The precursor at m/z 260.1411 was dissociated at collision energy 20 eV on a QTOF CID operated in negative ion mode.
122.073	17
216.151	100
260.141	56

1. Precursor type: [M-H]-
2. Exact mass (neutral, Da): 261.1477
3. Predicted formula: C14H19N3O2
4. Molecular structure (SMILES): CCc1cc(N2CC(C(=O)O)C(C3CC3)C2)ncn1
